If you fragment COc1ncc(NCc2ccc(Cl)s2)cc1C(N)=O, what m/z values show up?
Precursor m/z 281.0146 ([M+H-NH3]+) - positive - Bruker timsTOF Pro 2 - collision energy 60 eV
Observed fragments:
strong (>30%): 130.9722
medium (5-30%): 78.9399 93.0451 94.9947 132.9815 153.0208 164.0270
weak (<5%): 78.0341 86.9992 94.9989
CCS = 159.8
